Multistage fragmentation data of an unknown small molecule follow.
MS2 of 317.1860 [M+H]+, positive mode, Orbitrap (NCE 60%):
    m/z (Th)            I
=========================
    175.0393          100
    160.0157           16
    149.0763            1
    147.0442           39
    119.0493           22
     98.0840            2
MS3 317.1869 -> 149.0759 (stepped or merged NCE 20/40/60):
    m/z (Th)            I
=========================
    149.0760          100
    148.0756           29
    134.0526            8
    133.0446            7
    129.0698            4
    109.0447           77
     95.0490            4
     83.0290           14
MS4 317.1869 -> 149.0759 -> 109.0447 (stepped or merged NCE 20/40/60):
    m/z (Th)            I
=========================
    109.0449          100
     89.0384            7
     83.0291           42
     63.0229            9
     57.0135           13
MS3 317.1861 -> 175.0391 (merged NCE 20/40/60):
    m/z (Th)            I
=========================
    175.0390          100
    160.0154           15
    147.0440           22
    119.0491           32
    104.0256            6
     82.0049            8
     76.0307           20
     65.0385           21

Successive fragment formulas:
C18H25N2O3+ -(C8H18N2)-> C10H7O3+
What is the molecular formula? C18H24N2O3
Proposed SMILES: N1(C)CCN(C(=O)c2coc3ccc(OC)cc23)C(C(C)C)C1
